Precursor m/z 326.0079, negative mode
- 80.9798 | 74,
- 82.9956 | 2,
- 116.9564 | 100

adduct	[M-H]-
formula	C14H14ClNO2S2
fragments	80.9798 C4HS-
groups	amide; thiophene; aryl chloride
smiles	O=C(NC1(c2cccs2)CCOCC1)c1ccc(Cl)s1
instrument	Orbitrap ID-X
collision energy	NCE 60%
